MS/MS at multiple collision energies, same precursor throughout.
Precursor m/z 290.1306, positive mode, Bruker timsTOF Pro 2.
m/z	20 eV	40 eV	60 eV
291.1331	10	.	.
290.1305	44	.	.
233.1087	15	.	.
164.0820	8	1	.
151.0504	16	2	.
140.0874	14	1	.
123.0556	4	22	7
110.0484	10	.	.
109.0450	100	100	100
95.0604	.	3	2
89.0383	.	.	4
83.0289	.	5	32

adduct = [M+H]+
fragments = 151.0504 C7H7N2O2+; 140.0874 C8H11FN+; 123.0556 C6H7N2O+; 109.0450 C7H6F+
formula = C15H16FN3O2
name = N-[(2-fluorophenyl)methyl]-N,5,6-trimethyl-3-oxo-3,4-dihydropyrazine-2-carboxamide
smiles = Cc1nc(C(=O)N(C)Cc2ccccc2F)c(=O)[nH]c1C
